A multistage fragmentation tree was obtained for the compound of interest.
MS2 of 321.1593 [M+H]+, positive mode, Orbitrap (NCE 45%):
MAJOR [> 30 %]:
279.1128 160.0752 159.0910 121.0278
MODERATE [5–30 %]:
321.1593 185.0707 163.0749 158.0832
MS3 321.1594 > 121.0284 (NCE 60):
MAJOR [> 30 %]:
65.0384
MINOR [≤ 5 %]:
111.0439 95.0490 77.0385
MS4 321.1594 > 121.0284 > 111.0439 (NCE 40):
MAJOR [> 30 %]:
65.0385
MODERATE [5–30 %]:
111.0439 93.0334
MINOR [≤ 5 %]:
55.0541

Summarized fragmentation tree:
C20H21N2O2+ -(C13H16N2)-> C7H5O2+
What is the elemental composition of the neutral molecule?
C20H20N2O2
Structure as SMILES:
Cc1ccc2c(NC(=O)c3ccc(OC(C)C)cc3)cccc2n1
